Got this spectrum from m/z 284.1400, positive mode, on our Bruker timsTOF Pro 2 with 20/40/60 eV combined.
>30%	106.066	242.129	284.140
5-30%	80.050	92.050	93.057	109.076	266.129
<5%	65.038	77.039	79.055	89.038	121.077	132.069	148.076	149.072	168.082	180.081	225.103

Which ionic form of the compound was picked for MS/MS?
[M+H]+
Formula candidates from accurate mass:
C16H17N3O2 (+2.3 ppm), C8H21N5O4S (+4.6 ppm), C11H18ClN7 (+5.3 ppm), C11H23FNO4P (-7.6 ppm), C9H22FN5S2 (+9.4 ppm); 20 CHNOPSFCl formulas within 10 ppm
Formula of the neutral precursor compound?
C16H17N3O2
Product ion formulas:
266.129 C16H16N3O+, 242.129 C14H16N3O+, 109.076 C6H9N2+, 106.066 C7H8N+, 80.050 C5H6N+
Losses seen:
H2O (water) to 266.129; C2H2O (ketene) to 242.129
Predicted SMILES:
CC(=O)Nc1ccc(CC(=O)NCc2ccncc2)cc1
